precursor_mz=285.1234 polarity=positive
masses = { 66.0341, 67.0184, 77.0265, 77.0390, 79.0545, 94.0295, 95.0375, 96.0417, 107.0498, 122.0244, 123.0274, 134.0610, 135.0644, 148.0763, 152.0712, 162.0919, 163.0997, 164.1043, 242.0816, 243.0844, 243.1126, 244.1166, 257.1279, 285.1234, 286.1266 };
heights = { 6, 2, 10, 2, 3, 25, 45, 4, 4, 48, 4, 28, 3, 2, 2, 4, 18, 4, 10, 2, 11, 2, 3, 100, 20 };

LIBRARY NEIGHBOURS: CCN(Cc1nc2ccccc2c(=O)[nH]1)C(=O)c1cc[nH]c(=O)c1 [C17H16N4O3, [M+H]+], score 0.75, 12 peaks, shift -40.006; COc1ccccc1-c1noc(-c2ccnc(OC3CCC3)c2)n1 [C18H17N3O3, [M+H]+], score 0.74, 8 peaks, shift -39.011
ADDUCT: [M+H]+
NEUTRAL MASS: 284.1161
FORMULA: C16H16N2O3
FRAGMENTS: 134.0610 C8H8NO+; 122.0244 C6H4NO2+; 95.0375 C5H5NO+
GROUPS: amide, benzene ring, pyridine
SMILES: Cc1ccc2c(c1)OC(C)CN2C(=O)c1cc[nH]c(=O)c1
INSTRUMENT: Bruker timsTOF Pro 2
COLLISION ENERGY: 20/40/60 eV combined
CCS: 169.9
